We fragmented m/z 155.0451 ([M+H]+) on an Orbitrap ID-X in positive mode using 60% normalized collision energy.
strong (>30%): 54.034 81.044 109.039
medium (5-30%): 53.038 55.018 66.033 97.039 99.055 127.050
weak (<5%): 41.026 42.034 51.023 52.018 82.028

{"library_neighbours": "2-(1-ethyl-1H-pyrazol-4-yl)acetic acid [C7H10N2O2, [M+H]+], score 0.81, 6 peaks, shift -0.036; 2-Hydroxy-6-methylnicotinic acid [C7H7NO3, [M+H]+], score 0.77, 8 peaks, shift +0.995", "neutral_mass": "154.0378", "formula": "C6H6N2O3", "fragments": "127.050 C5H7N2O2+; 109.039 C5H5N2O+; 97.039 C4H5N2O+; 81.044 C4H5N2+"}
